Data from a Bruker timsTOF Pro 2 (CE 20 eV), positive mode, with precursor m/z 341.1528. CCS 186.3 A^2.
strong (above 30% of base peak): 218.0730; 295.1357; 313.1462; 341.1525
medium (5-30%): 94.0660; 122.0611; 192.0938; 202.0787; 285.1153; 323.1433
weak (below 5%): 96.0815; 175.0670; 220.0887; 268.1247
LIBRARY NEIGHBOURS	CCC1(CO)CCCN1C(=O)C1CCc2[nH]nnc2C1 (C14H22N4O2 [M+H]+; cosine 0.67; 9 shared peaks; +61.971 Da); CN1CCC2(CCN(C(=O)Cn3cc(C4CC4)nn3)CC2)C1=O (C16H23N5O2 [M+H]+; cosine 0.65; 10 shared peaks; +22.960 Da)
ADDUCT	[M+H]+
CANDIDATE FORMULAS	C17H17FN6O (+2.2 ppm), C9H24N8O2S2 (-2.5 ppm), C16H22ClFN4O (-3.2 ppm), C16H21FN2O5 (+6.1 ppm); 59 CHNOPSFCl formulas within 10 ppm
FORMULA	C17H17FN6O
FRAGMENTS	218.0730 C11H9FN3O+; 202.0787 C11H9FN3+; 192.0938 C10H11FN3+
RDBE	12
GROUPS	amide, benzene ring, pyrazole, aryl fluoride
SMILES	n1(-c2ccc(F)cc2C)ccc(NC(=O)C2CCc3[nH]nnc3C2)n1
